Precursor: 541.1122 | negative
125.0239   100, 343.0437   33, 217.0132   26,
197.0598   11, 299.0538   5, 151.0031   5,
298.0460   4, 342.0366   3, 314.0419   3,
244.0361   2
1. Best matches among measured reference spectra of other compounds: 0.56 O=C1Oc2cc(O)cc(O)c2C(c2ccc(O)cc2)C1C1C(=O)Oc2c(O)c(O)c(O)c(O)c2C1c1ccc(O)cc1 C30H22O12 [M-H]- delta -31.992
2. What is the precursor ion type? [M-H]-
3. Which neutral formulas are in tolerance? C31H21ClF2N2O3 (-2.6 ppm), C30H22O10 (-3.4 ppm), C20H24F5N4O4PS (+3.5 ppm); 353 CHNOPSFCl formulas within 5 ppm
4. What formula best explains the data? C30H22O10
5. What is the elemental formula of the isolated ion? C30H21O10-
6. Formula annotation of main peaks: 343.0437 C17H11O8-, 217.0132 C11H5O5-, 125.0239 C6H5O3-
7. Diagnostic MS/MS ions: 151.0031 = flavonoid A-ring RDA ion (1,3A-)
8. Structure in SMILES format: O=C(c1c(O)cc(O)cc1O)C(c1coc2cc(O)cc(O)c2c1=O)C(c1ccc(O)cc1)c1ccc(O)cc1
9. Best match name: Chamaechromone
10. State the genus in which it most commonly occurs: Stellera
11. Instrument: Orbitrap ID-X
12. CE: NCE 30%
